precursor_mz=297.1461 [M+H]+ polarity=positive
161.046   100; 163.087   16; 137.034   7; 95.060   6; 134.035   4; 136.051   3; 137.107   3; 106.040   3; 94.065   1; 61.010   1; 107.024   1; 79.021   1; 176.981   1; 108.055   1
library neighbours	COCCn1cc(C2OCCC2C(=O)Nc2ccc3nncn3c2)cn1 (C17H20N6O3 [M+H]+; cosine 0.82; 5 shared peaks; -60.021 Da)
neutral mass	296.1386
formula	C15H16N6O
precursor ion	C15H17N6O+
fragments	163.087 C9H11N2O+; 161.046 C7H5N4O+; 136.051 C6H6N3O+; 134.035 C6H4N3O+; 95.060 C5H7N2+
groups	amide; pyridine; pyrazole
smiles	Cn1nc2c(c1C(=O)Nc1ccc3ncnn3c1)CCCC2
instrument	Orbitrap ID-X
collision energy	NCE 60
